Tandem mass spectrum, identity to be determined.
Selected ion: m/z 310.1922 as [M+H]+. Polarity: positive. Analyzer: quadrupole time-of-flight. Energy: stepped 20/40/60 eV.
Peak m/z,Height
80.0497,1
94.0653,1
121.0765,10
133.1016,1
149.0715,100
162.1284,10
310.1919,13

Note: [M+H]+ assumed; M = 310.1922 - 1.0073 = 309.1849 Da.
15 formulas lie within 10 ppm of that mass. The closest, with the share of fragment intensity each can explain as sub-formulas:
C16H24FN3O2 -1.1 ppm, 100%
C19H23N3O +2.6 ppm, 100%
C17H28NO2P -2.7 ppm, 11%
C12H20FN9 +7.6 ppm, 19%
C16H27N3OS -8.3 ppm, 100%
Rather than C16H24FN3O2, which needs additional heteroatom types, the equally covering C19H23N3O is selected (+2.6 ppm, RDBE 10).
Annotated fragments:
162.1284 C11H16N+, loss of C8H8N2O
149.0715 C8H9N2O+, loss of C11H15N
121.0765 C7H9N2+, loss of C12H15NO
Pieces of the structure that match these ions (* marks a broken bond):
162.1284 *N1CCc2cc(C)cc(C)c2C1
149.0715 *C(=O)Nc1ccc(C)nc1C
121.0765 *Nc1ccc(C)nc1C
Formula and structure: C19H23N3O; Cc1cc(C)c2c(c1)CCN(C(=O)Nc1ccc(C)nc1C)C2
